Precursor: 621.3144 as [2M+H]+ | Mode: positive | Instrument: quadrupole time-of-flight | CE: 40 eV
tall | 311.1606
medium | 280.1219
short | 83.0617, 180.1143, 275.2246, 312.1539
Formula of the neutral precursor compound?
C16H18N6O
Which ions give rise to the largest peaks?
311.1606 C16H19N6O+, 280.1219 C15H14N5O+, 83.0617 C4H7N2+
Top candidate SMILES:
CN1C(=O)CC(CNc2ccc(C#N)nc2)C1c1nccn1C
